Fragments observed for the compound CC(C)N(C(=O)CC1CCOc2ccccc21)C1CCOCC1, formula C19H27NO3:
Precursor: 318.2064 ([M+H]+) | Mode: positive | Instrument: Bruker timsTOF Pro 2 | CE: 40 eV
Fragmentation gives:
Tall: m/z 133.065 [C9H9O+]
Medium: m/z 144.139 [C8H18NO+] / 131.050 [C9H7O+] / 105.071 [C8H9+]
Short: m/z 102.092 [C5H12NO+]
CCS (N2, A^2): 172.7
